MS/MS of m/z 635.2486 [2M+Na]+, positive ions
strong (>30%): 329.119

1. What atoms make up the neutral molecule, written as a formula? C15H16F2N4O
2. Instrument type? Bruker timsTOF Pro 2
3. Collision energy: 40 eV
4. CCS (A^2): 241.0
